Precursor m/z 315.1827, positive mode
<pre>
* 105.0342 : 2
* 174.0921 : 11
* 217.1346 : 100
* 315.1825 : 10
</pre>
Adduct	[M+H]+
Candidate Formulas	C12H25F3N4S (+0.7 ppm), C17H22N4O2 (+3.7 ppm), C14H23F5N2 (-8.6 ppm); 26 CHNOPSFCl formulas within 10 ppm
Formula	C17H22N4O2
Fragments	217.1346 C13H17N2O+, 174.0921 C11H12NO+
Name	N-{1-[(5-ethyl-1,3,4-oxadiazol-2-yl)methyl]piperidin-4-yl}benzamide
Smiles	CCc1nnc(CN2CCC(NC(=O)c3ccccc3)CC2)o1
Instrument	Bruker timsTOF Pro 2
Collision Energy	20 eV
Ccs	180.3
